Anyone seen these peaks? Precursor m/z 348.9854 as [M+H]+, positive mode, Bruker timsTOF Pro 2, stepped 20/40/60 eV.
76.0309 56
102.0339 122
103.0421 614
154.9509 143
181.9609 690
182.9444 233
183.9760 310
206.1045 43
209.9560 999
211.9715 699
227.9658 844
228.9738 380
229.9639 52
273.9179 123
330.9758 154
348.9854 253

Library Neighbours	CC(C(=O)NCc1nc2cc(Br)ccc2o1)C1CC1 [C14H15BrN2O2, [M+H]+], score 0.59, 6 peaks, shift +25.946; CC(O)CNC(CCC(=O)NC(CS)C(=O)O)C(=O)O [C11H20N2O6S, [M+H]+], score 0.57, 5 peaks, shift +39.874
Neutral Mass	347.9779
Formula	C11H13BrN2O4S
Precursor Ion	C11H14BrN2O4S+
Fragments	228.9738 C8H8BrNO2+, 227.9658 C8H7BrNO2+, 211.9715 C8H7BrNO+, 209.9560 C8H5BrNO+, 183.9760 C7H7BrN+, 182.9444 C7H4BrO+, 181.9609 C7H5BrN+, 103.0421 C7H5N+
Smiles	Cc1c(Br)cc(NS(=O)(=O)N2CCC2)cc1C(=O)O
Name	5-[(azetidine-1-sulfonyl)amino]-3-bromo-2-methylbenzoic acid
